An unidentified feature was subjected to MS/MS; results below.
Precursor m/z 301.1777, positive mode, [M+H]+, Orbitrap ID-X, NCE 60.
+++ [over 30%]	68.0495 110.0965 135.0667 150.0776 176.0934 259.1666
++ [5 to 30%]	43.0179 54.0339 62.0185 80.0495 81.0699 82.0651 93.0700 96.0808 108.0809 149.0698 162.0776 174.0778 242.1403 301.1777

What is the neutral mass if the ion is [M+H]+? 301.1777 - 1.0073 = 300.1704 Da.
5 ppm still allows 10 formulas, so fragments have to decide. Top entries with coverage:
C15H20N6O +1.9 ppm, 98%
C12H21FN6O2 -1.9 ppm, 77%
C13H25N4O2P -3.6 ppm, 62%
Fragments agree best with C15H20N6O, which has 9 rings plus double bonds and a +1.9 ppm error.
Interpreting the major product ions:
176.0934 C8H10N5+, loss of C7H11NO
150.0776 C6H8N5+, loss of C9H13NO
135.0667 C6H7N4+, loss of C9H14N2O
110.0965 C7H12N+, loss of C8H9N5O
68.0495 C4H6N+, loss of C11H15N5O
Hence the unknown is CC(=O)N1CC2CC(C)N(c3ccc4nnc(C)n4n3)C2C1, corresponding to C15H20N6O.
